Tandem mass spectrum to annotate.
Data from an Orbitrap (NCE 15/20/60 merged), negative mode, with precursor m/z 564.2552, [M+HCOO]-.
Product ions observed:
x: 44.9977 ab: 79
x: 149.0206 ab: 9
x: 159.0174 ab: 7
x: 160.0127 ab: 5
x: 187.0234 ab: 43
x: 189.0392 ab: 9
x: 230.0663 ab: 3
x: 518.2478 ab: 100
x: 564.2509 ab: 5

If [M+HCOO]- is correct, the neutral compound is 564.2552 - 44.9982 = 519.2570 Da.
Of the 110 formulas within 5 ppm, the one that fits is C25H32F3N7O2 (+0.1 ppm, RDBE 12).
Fragment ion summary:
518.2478 C25H31F3N7O2-, loss of formic acid from the adduct (CH2O2)
189.0392 C6H4F3N4-, loss of C20H29N3O4
187.0234 C6H2F3N4-, loss of C20H31N3O4
160.0127 C5HF3N3-, loss of C21H32N4O4
Candidate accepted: c12nnc(C(F)(F)F)n1N=C(N1CCC(c3ccc(OCCN4CCN(C(C)=O)CC4)cc3)CC1)CC2, C25H32F3N7O2.
Closely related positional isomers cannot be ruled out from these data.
